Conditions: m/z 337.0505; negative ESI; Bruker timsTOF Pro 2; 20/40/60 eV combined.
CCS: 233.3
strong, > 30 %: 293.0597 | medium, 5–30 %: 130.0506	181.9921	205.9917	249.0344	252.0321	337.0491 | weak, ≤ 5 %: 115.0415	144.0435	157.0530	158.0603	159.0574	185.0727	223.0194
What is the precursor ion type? [M-H]-
Which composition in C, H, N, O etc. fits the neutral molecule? C14H14N2O6S
Top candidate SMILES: O=C(O)C1CN(S(=O)(=O)c2ccccc2-c2ccno2)CCO1
